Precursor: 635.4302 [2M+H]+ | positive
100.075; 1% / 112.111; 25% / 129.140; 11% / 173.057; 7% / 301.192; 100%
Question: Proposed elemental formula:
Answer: C18H27N3O2
Question: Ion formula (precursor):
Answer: C36H55N6O4+
Question: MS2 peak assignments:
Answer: 301.192 C18H25N2O2+, 129.140 C7H17N2+, 112.111 C7H14N+
Question: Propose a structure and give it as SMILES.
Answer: COc1cccc2c1CCC2(N)C(=O)NCC1(C)CCNCC1
Question: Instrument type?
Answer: Bruker timsTOF Pro 2
Question: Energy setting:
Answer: 60 eV
Question: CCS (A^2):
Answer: 252.8
